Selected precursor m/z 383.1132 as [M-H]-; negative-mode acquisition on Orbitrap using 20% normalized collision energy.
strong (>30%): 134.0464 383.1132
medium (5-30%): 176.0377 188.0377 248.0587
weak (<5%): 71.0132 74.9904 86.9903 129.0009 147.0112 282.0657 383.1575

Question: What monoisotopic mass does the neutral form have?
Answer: 384.1216
Question: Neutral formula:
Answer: C14H20N6O5S
Question: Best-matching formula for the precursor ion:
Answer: C14H19N6O5S-
Question: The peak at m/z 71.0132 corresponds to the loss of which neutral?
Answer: C11H16N6O3S
Question: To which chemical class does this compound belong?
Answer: 5-deoxy-5-thionucleosides
Question: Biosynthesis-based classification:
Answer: Carbohydrates > Nucleosides
Question: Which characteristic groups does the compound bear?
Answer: carboxylic acid, alcohol, primary amine, thioether, imidazole, pyrimidine
Question: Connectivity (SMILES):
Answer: Nc1ncnc2c1ncn2C1OC(CSCCC(N)C(=O)O)C(O)C1O
Question: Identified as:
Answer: S-adenosylhomocysteine
